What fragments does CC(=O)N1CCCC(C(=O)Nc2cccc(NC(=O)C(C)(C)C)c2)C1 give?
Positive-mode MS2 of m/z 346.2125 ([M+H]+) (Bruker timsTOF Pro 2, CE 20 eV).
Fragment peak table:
84.0816 25 C5H10N+
112.0763 164 C6H10NO+
126.0919 86 C7H12NO+
154.0866 698 C8H12NO2+
193.1340 120 C11H17N2O+
244.1451 350 C14H18N3O+
262.1556 200 C14H20N3O2+
286.1919 59 C17H24N3O+
304.2025 372 C17H26N3O2+
328.2027 122 C19H26N3O2+
346.2130 999 C19H28N3O3+
